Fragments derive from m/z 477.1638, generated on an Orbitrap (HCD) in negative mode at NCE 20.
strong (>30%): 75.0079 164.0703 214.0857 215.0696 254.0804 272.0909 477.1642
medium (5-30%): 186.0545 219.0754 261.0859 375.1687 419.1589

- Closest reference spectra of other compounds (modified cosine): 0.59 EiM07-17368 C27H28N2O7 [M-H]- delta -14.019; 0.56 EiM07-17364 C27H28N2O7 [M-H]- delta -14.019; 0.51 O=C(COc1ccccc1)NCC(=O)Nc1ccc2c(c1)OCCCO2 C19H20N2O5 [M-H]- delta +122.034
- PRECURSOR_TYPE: [M-H]-
- Chemical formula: C26H26N2O7
- Top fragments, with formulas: 419.1589 C24H23N2O5-; 272.0909 C15H14NO4-; 254.0804 C15H12NO3-; 215.0696 C13H11O3-; 214.0857 C13H12NO2-; 186.0545 C11H8NO2-; 164.0703 C9H10NO2-
- Classification: Carboxylic acids and derivatives
- Output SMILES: O=C(COc1ccc2c3c(c(=O)oc2c1)CCCC3)NCC(=O)NC(Cc1ccccc1)C(=O)O
- Assigned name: EiM07-17378
